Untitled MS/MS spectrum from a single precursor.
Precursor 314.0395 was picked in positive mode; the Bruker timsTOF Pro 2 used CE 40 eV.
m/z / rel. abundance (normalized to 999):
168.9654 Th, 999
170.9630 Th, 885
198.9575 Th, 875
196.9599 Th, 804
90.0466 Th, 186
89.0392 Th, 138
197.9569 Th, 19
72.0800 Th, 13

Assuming [M+H]+, subtracting the adduct gives 314.0395 - 1.0073 = 313.0322 Da for the neutral.
Allowing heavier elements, C13H16BrNO3 fits at +2.8 ppm (RDBE 6).
Breaking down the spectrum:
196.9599 C8H6BrO+, loss of C5H11NO2
168.9654 C7H6Br+, loss of C6H11NO3
90.0466 C7H6+, loss of C6H11BrNO3
89.0392 C7H5+, loss of C6H12BrNO3
Output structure CCCN(CC(=O)O)C(=O)c1cc(C)cc(Br)c1, formula C13H16BrNO3.
